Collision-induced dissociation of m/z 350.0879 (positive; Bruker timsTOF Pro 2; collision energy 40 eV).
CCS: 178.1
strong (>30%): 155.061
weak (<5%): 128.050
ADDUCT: [M+H]+
FORMULA: C18H12FN5S
SMILES: N#Cc1c(CSc2nnc(-c3ccccc3F)[nH]2)cn2ccccc12
NAME: 2-({[5-(2-fluorophenyl)-4H-1,2,4-triazol-3-yl]sulfanyl}methyl)indolizine-1-carbonitrile
